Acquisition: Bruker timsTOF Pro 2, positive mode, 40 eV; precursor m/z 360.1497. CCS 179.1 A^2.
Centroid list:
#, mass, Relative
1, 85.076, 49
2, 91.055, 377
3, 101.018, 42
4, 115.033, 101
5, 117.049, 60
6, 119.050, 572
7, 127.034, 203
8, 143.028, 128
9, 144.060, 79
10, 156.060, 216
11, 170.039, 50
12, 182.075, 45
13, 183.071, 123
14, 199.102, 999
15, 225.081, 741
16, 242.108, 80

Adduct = [M+H]+
Neutral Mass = 359.1416
Precursor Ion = C17H22N5O2S+
Diagnostic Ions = 91.055 = benzyl/tropylium
Formula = C17H21N5O2S
Rdbe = 10
Groups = aniline nitrogen, urea, benzene ring, piperazine
Smiles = CCc1nsc(N2CCN(C(=O)NC3COc4ccccc43)CC2)n1
Name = N-(2,3-dihydro-1-benzofuran-3-yl)-4-(3-ethyl-1,2,4-thiadiazol-5-yl)piperazine-1-carboxamide
